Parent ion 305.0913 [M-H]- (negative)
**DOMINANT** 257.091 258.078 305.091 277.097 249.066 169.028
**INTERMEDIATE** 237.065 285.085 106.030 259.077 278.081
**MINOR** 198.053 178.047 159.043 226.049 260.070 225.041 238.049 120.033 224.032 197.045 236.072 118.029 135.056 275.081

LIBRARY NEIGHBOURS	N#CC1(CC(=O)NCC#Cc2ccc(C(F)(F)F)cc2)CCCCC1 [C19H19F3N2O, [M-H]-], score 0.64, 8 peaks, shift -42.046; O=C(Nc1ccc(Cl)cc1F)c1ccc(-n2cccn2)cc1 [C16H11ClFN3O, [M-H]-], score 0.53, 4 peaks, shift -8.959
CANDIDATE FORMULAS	C11H19FN4OS2 (+0.5 ppm), C16H13F3N2O (+1.9 ppm), C10H15F5N2O3 (-5.6 ppm), C10H16ClFN6O2 (-7.0 ppm); 53 CHNOPSFCl formulas within 10 ppm
FORMULA	C16H13F3N2O
FRAGMENTS	277.097 C15H12F3N2-, 249.066 C13H8F3N2-, 169.028 C9H4F3-
NEUTRAL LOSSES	CO (carbon monoxide) to 277.097
GROUPS	amide, nitrile, benzene ring, trifluoromethyl, alkyne
SMILES	N#CC1(CC(=O)NCC#Cc2ccc(C(F)(F)F)cc2)CC1
INSTRUMENT	Bruker timsTOF Pro 2
COLLISION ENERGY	20 eV
CCS	169.9
